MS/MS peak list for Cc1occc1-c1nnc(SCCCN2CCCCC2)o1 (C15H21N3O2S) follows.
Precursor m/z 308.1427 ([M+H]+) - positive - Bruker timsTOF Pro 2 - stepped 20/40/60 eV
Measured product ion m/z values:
87.986 Th / 13
98.097 Th / 89 [C6H12N+]
116.017 Th / 40
126.128 Th / 71 [C8H16N+]
158.100 Th / 59 [C8H16NS+]
201.106 Th / 90
223.054 Th / 19 [C10H11N2O2S+]
308.143 Th / 100 [C15H22N3O2S+]
CCS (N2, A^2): 172.1
